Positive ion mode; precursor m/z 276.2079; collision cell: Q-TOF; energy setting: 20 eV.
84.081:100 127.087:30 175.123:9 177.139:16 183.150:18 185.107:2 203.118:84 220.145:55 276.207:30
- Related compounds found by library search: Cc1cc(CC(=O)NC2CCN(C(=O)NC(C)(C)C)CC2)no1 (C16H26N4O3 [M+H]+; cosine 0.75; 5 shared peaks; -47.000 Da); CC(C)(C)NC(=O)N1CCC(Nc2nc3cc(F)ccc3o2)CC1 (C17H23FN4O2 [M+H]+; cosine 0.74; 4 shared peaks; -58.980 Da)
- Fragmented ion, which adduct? [M+H]+
- From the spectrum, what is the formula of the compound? C16H25N3O
- MS2 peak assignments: 220.145 C12H18N3O+; 203.118 C12H15N2O+; 84.081 C5H10N+
- Anyone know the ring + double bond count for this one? 6
- Translate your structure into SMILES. CC(C)(C)NC(=O)N1CCCC(Nc2ccccc2)C1
- Identity: N-tert-butyl-3-(phenylamino)piperidine-1-carboxamide
